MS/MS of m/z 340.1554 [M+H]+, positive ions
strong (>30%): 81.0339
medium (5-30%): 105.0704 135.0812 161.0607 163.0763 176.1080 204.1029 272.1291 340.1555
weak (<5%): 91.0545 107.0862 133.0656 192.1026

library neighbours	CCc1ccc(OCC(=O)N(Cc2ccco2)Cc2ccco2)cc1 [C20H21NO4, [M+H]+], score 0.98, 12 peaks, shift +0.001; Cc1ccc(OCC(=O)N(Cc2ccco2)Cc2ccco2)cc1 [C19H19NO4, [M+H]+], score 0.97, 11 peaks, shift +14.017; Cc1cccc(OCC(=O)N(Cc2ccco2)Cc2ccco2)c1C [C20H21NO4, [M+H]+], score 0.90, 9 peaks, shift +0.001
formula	C20H21NO4
fragments	272.1291 C16H18NO3+; 204.1029 C12H14NO2+; 176.1080 C11H14NO+; 163.0763 C10H11O2+; 161.0607 C10H9O2+; 135.0812 C9H11O+; 105.0704 C8H9+; 81.0339 C5H5O+
rdbe	11
smiles	Cc1ccc(OCC(=O)N(Cc2ccco2)Cc2ccco2)cc1C
name	2-(3,4-dimethylphenoxy)-N,N-bis[(furan-2-yl)methyl]acetamide
instrument	Bruker timsTOF Pro 2
collision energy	20/40/60 eV combined
ccs	184.6
